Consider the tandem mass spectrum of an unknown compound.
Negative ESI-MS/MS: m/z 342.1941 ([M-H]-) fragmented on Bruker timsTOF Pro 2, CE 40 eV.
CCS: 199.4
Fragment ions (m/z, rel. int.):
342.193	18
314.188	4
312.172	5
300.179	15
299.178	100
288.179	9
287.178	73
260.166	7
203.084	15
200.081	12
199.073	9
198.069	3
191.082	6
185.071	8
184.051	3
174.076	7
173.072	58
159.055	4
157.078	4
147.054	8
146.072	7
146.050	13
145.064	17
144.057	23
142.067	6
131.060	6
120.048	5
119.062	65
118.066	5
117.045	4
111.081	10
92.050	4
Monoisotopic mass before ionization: 343.2008. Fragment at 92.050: C6H6N-. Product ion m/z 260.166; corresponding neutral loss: C2H2N4. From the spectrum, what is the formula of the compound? C18H25N5O2. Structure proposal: CC(OC1CCCCCC1)C(=O)Nc1ccc(Cc2nnn[nH]2)cc1.
